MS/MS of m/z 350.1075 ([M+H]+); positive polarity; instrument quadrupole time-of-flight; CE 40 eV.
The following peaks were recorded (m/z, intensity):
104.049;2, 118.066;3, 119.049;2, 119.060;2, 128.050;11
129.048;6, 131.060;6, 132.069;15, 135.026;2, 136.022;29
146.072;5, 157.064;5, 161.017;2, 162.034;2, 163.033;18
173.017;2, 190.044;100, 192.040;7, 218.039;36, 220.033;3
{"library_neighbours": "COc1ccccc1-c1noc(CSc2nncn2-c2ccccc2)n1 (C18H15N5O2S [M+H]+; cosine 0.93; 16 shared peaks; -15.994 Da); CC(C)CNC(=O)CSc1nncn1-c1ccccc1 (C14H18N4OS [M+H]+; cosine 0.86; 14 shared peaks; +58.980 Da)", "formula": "C18H15N5OS", "fragments": "190.044 C9H8N3S+; 163.033 C8H7N2S+; 146.072 C8H8N3+; 132.069 C8H8N2+; 131.060 C8H7N2+", "smiles": "Cc1ccc(-c2noc(CSc3nncn3-c3ccccc3)n2)cc1"}
